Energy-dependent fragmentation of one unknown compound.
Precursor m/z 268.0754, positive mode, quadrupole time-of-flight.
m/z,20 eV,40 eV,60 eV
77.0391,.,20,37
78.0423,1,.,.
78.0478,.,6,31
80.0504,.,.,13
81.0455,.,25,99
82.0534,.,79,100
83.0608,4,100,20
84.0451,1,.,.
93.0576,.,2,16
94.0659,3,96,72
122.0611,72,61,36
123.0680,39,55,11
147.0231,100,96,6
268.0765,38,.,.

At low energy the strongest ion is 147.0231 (C4H7N2O2S+), but at high energy 82.0534 (C4H6N2+) outgrows it.
Adduct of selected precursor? [M+H]+
Which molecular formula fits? C11H13N3O3S
Output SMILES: Oc1c(C)cccc1NS(=O)(=O)c1cnn(C)c1
